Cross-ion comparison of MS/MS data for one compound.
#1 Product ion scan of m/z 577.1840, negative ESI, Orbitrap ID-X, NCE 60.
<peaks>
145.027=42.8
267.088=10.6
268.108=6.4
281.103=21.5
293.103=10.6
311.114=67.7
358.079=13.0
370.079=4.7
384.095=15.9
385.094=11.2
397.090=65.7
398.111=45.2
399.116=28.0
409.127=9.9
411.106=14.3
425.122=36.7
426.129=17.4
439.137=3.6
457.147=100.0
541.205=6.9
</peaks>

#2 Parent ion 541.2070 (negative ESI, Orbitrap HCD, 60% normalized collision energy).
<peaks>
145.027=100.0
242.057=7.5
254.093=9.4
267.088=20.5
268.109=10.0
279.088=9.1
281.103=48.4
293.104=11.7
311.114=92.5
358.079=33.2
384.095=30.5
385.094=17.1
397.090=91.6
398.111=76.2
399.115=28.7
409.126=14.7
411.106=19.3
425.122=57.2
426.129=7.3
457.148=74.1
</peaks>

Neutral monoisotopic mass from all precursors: 542.2146 from 577.1840 as [M+Cl]-; 542.2143 from 541.2070 as [M-H]-.
Q: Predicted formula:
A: C28H29F3N4O4
Q: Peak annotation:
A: from the [M-H]- precursor, 311.114 C16H15N4O3-; 293.104 C16H13N4O2-; 281.103 C15H13N4O2-; 268.109 C15H14N3O2-; 145.027 C7H4F3-
Q: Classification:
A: Pyridines and derivatives / Bipyridines and oligopyridines
Q: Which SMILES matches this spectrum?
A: Cc1ncc(NC(=O)c2cccc(C(F)(F)F)c2)cc1-c1cnc(OC2CCOCC2)c(N2CCOCC2)c1
